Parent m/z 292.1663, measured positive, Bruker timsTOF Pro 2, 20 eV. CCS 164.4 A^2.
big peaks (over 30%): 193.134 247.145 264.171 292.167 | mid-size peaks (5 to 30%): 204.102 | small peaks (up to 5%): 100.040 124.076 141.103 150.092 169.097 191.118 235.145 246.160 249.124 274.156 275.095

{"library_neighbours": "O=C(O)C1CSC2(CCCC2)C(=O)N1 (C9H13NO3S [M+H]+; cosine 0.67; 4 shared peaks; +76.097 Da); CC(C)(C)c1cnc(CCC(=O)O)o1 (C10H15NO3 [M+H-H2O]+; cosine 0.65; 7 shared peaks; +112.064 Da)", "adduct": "[M+H-H2O]+", "candidate_formulas": "C15H23N3O4 (+2.4 ppm), C15H24ClN5 (-7.9 ppm), C15H26ClF2NO (+8.1 ppm), C14H26F2NO2P (+8.6 ppm); 20 CHNOPSFCl formulas within 10 ppm", "formula": "C15H23N3O4", "rdbe": "6", "smiles": "CC1Cc2c(C(=O)NC3(CO)CCOCC3)n[nH]c2C(C)O1"}
